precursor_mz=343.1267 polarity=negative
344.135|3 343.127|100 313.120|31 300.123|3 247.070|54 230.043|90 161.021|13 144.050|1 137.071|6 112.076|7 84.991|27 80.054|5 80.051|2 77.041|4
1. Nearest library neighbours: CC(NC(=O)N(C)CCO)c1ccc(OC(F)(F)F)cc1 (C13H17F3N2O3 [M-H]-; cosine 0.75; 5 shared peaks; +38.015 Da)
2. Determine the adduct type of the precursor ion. [M-H]-
3. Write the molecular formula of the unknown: C16H19F3N2O3
4. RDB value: 7
5. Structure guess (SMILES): CC(NC(=O)NC1C=CC(CO)C1)c1ccc(OC(F)(F)F)cc1
6. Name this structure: 3-[(1S,4R)-4-(hydroxymethyl)cyclopent-2-en-1-yl]-1-[(1S)-1-[4-(trifluoromethoxy)phenyl]ethyl]urea
7. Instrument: Bruker timsTOF Pro 2
8. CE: stepped 20/40/60 eV
9. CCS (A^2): 179.5
